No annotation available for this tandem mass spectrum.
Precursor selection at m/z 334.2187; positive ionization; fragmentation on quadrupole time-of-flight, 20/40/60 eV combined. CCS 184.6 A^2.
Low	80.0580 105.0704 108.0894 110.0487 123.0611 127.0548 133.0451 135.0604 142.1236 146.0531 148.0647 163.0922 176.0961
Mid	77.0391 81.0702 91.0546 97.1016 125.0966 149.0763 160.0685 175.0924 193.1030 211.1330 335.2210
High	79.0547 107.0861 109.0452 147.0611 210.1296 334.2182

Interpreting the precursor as [M+H]+ gives M = 334.2187 - 1.0073, i.e. 333.2114 Da.
Considering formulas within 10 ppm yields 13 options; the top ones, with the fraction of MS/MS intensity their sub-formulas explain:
C13H28FN7S +1.0 ppm, 62%
C20H28FNO2 +3.0 ppm, 88%
C23H27NO +6.5 ppm, 56%
C13H25F2N7O +7.7 ppm, 66%
C15H26F3N5 -7.8 ppm, 40%
Given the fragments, C20H28FNO2 is the most plausible formula (+3.0 ppm; RDBE 7).
Here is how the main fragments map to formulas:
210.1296 C12H17FNO+, loss of C8H12O
175.0924 C12H12F+, loss of C8H17NO2
149.0763 C10H10F+, loss of C10H19NO2
147.0611 C10H8F+, loss of C10H21NO2
125.0966 C8H13O+, loss of C12H16FNO
109.0452 C7H6F+, loss of C13H23NO2; fluorobenzyl
107.0861 C8H11+, loss of C12H18FNO2
81.0702 C6H9+, loss of C14H20FNO2
79.0547 C6H7+, loss of C14H22FNO2
Substructure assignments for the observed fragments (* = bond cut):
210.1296 *NCC1(c2cccc(F)c2)CCOCC1
125.0966 *C(=O)CCC1CCCC1
81.0702 *CC1CCCC1
79.0547 *c1cccc(*)c1
Spectrum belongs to 3-cyclopentyl-N-{[4-(3-fluorophenyl)oxan-4-yl]methyl}propanamide (C20H28FNO2); structure given as O=C(CCC1CCCC1)NCC1(c2cccc(F)c2)CCOCC1.
